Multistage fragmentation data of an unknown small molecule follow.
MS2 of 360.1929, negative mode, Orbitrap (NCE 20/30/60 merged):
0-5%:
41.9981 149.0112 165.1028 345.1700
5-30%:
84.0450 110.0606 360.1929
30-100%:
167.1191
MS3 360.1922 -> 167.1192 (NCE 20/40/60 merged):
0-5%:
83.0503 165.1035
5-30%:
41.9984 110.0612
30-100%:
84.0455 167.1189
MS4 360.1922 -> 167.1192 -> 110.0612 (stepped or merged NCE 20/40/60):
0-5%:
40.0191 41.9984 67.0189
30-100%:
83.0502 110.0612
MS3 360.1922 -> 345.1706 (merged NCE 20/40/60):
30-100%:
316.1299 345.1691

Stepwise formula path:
C19H26N3O4- -(C10H11NO3)-> C9H15N2O- -(C3H7N)-> C6H8NO-
C19H26N3O4- -(CH3)-> C18H23N3O4-
ADDUCT: [M-H]-
FORMULA: C19H27N3O4
SMILES: N(C(=O)C1CC1)C1CCN(C(=O)Nc2ccc(OC)c(OCC)c2)CC1
